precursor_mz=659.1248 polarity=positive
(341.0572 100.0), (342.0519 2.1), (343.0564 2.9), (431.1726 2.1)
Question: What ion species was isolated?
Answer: [2M+Na]+
Question: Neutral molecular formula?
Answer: C15H14N2O4S
Question: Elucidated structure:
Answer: COC(=O)CNC(=O)c1ccc(NC(=O)c2ccsc2)cc1
Question: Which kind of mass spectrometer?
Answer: Bruker timsTOF Pro 2
Question: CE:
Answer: 40 eV
Question: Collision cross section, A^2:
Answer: 246.7
